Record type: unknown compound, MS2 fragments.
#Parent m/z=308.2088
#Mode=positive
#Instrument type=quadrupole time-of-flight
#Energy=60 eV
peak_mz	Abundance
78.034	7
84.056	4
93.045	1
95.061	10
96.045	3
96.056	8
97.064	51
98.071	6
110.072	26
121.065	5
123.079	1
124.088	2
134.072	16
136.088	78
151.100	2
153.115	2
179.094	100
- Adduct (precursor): [M+H]+
- Which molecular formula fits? C15H25N5O2
- What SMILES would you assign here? CCCC1(NC(=O)NC2CCc3nc(C)nn3C2)CCOC1
